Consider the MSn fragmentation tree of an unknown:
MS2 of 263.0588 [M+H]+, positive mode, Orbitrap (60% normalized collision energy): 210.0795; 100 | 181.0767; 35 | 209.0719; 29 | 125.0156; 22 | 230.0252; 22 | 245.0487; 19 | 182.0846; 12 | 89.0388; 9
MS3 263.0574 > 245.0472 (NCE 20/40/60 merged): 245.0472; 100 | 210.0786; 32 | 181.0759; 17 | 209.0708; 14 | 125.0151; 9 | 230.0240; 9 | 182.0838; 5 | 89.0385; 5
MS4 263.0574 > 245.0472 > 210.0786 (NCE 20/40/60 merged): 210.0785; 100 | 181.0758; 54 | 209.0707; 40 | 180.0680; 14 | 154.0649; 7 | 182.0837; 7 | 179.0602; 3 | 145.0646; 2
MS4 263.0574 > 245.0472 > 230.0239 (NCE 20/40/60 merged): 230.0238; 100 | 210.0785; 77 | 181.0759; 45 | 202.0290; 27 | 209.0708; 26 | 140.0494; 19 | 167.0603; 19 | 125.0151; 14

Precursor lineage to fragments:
C13H12ClN2O2+ -(H2O)-> C13H10ClN2O+ -(Cl)-> C13H10N2O+
C13H12ClN2O2+ -(H2O)-> C13H10ClN2O+ -(CH3)-> C12H7ClN2O+
1. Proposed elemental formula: C13H11ClN2O2
2. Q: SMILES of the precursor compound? Cc1c(Cl)cccc1Nc1ncccc1C(=O)O
3. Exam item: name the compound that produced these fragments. Clonixin
